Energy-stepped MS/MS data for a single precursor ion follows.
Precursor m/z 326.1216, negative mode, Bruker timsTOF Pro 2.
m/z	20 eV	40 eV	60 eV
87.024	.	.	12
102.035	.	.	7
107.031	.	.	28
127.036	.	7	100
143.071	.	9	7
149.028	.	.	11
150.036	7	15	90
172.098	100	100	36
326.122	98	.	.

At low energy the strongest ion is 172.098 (C8H14NO3-), but at high energy 127.036 (C7H5F2-) outgrows it.
Precursor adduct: [M-H]-
Which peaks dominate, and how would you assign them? 172.098 C8H14NO3-; 150.036 C8H5FNO-; 149.028 C8H4FNO-; 127.036 C7H5F2-; 87.024 C7H3-
Neutral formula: C16H19F2NO4
Assigned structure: O=C(Cc1ccc(F)cc1F)NCC(C(=O)O)C1CCOCC1
